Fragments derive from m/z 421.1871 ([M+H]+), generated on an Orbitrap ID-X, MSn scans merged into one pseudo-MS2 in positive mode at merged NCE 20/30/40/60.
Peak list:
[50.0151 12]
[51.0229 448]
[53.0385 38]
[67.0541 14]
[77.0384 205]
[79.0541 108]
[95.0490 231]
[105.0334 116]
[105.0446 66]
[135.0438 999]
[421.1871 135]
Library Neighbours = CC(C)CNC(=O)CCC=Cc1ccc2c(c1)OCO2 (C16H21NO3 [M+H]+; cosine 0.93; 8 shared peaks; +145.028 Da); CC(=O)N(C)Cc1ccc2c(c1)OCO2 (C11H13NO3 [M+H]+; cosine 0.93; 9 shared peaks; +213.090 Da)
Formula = C23H24N4O4
Fragments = 135.0438 C8H7O2+; 105.0334 C7H5O+; 95.0490 C6H7O+; 79.0541 C6H7+; 77.0384 C6H5+; 53.0385 C4H5+; 51.0229 C4H3+
Diagnostic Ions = 135.0438 = methylenedioxybenzyl or methoxybenzoyl, 77.0384 = phenyl
Smiles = O1COc2cc(CN3CCN(c4nc(C(=O)OCC)nc5ccccc45)CC3)ccc21
Name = ETHYL 4-{4-[(2H-1,3-BENZODIOXOL-5-YL)METHYL]PIPERAZIN-1-YL}QUINAZOLINE-2-CARBOXYLATE
